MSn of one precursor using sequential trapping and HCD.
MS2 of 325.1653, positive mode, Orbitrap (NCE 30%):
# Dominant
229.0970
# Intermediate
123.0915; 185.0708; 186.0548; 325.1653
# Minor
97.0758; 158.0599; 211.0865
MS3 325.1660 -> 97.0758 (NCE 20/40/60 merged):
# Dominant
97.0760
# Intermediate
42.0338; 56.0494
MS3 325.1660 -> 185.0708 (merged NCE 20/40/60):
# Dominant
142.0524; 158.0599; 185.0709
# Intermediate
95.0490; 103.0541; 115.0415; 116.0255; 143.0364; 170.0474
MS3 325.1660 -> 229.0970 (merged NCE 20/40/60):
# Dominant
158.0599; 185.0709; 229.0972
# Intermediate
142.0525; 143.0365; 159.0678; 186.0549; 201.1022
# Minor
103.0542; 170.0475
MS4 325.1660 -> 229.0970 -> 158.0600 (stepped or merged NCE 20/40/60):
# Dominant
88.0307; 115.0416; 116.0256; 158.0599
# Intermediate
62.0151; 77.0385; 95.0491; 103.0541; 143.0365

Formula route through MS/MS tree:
C18H21N4O2+ -(C13H12N2O2)-> C5H9N2+
C18H21N4O2+ -(C7H12N2O)-> C11H9N2O+
C18H21N4O2+ -(C5H8N2)-> C13H13N2O2+ -(C3H5NO)-> C10H8NO+
Q: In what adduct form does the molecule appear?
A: [M+H]+
Q: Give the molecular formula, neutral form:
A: C18H20N4O2
Q: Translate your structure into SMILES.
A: COc1ccc2nccc(C(=O)NCCn3nc(C)cc3C)c2c1
